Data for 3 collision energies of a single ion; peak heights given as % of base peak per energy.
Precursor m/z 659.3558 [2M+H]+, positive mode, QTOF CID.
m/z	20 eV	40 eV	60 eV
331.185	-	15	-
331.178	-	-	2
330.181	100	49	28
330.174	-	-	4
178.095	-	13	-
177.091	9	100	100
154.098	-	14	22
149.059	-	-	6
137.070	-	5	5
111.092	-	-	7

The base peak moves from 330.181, C18H24N3O3+, at the lowest energy to 177.091, C11H13O2+, at the highest.
1. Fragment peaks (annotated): 330.181 C18H24N3O3+; 177.091 C11H13O2+; 154.098 C7H12N3O+
2. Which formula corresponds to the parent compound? C18H23N3O3
3. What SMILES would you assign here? Cc1nn(C)c(C)c1C(=O)NC(C)c1ccc2c(c1)OCCCO2
